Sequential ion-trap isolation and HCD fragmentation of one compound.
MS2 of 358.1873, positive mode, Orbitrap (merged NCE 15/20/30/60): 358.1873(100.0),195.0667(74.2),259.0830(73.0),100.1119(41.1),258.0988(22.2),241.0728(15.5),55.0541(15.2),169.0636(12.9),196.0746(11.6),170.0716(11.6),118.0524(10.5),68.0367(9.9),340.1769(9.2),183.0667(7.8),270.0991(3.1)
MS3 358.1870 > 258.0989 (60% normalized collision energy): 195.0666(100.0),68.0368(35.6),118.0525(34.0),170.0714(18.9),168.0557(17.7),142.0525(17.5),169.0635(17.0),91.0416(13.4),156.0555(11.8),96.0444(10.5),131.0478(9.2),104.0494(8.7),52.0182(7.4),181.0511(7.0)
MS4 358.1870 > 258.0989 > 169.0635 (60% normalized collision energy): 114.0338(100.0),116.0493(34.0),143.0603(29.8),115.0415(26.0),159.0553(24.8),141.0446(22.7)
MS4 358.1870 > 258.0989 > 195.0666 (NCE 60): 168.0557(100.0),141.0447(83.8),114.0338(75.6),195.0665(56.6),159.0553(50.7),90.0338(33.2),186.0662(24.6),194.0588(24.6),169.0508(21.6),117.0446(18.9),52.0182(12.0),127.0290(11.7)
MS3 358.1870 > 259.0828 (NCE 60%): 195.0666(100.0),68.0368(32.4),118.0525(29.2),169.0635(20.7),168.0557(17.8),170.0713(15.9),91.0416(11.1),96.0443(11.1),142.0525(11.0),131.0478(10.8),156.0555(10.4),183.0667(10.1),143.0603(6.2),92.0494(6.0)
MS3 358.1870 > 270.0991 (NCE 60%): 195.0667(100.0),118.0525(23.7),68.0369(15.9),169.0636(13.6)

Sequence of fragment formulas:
C18H24N5O3+ -(C6H12O)-> C12H12N5O2+ -(C2H5N2O2)-> C10H7N3+
C18H24N5O3+ -(C6H12O)-> C12H12N5O2+ -(CH5NO2)-> C11H7N4+
C18H24N5O3+ -(C5H12O)-> C13H12N5O2+
Adduct: [M+H]+
Formula: C18H23N5O3
Smiles: CC(C)(C)C(CO)NC(=O)c1nn(-c2c[n+]([O-])ccn2)c2c1CC1CC21
Name: Olorinab
